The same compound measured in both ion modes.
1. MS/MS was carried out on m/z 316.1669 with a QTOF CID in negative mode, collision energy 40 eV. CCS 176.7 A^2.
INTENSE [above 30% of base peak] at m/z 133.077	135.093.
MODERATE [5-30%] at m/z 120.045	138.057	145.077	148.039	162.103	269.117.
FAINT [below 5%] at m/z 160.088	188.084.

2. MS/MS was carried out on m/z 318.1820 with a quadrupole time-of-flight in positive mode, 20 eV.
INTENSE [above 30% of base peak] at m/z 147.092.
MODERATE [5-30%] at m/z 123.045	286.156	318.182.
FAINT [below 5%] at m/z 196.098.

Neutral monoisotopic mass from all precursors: 317.1742 from 316.1669 as [M-H]-, 317.1747 from 318.1820 as [M+H]+.
{"formula": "C17H23N3O3", "fragments": "from the [M-H]- precursor, 145.077 C9H9N2-, 138.057 C7H8NO2-, 135.093 C8H11N2-, 133.077 C8H9N2-, 120.045 C7H6NO-", "smiles": "COC1CC(c2nc(C)c(C)[nH]2)N(C(=O)c2c(C)coc2C)C1"}
